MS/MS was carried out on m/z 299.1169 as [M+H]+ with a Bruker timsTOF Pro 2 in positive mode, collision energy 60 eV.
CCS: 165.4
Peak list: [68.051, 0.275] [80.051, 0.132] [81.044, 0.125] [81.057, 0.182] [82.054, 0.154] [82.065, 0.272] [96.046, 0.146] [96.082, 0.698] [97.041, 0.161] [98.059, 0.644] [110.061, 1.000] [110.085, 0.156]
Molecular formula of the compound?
C12H18N4O3S
Any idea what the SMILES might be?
CN1CC2C(CCCN2S(=O)(=O)c2ccnn2C)C1=O
